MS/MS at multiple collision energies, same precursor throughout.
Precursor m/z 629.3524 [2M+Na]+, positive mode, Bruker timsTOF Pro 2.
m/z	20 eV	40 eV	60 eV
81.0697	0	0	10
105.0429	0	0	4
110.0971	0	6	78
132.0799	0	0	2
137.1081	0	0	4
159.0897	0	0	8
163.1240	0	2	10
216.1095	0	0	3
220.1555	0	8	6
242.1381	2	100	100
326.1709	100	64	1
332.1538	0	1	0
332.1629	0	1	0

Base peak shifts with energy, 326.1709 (C14H21N7NaO+) first, then 242.1381 (C11H17N5Na+) at the top of the ramp.
Question: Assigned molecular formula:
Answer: C14H21N7O
Question: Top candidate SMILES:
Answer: Cc1nc(C2(NCc3nnnn3C3CC3)CCCCC2)no1
